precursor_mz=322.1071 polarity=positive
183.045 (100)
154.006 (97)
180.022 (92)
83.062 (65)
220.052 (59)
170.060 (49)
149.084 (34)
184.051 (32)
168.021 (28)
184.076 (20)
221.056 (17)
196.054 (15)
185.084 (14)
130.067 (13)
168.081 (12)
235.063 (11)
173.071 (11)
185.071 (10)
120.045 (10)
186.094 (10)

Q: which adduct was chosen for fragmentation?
[M+H]+
Computed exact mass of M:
321.0993
Which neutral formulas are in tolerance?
C14H16ClN5O2 (+1.8 ppm), C12H21ClN3O3P (-3.4 ppm), C9H18F3N3O4S (+8.8 ppm), C9H14ClF2N9 (-9.5 ppm); 61 CHNOPSFCl formulas within 10 ppm
What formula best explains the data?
C14H16ClN5O2
Give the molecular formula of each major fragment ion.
196.054 C10H11ClNO+; 180.022 C9H7ClNO+; 168.021 C8H7ClNO+; 154.006 C7H5ClNO+; 130.067 C9H8N+; 120.045 C7H6NO+
Structure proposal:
CC1CN(Cc2cn(CC(N)=O)nn2)c2cccc(Cl)c2O1
Instrument:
Bruker timsTOF Pro 2
Collision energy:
40 eV
Collision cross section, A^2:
175.7
